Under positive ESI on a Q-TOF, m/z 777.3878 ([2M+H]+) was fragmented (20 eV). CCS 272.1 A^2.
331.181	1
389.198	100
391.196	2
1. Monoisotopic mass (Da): 388.1899
2. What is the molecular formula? C23H24N4O2
3. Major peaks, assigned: 389.198 C23H25N4O2+
4. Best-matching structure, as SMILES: Cc1nc(-c2cccnc2)[nH]c(=O)c1CCC(=O)NC1(C)Cc2ccccc2C1
